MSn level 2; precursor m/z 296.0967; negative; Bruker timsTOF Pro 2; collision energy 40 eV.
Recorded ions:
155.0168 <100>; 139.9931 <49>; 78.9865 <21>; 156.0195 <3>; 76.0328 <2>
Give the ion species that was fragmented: [M-H]-
Write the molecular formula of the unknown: C14H19NO4S
Structural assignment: CC1(C)OCCC1NC(=O)c1ccc(S(C)(=O)=O)cc1
